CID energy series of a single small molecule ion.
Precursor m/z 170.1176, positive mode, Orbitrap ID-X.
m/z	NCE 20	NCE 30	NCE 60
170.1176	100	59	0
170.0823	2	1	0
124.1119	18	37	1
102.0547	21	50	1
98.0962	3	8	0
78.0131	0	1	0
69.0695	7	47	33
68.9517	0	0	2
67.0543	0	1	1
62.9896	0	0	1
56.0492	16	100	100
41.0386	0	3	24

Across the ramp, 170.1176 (C9H16NO2+) is the base peak at the low end and 56.0492 (C3H6N+) at the high end.
{"adduct": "[M+H]+", "formula": "C9H15NO2", "smiles": "O=C(O)C1CCN1C1CCCC1"}
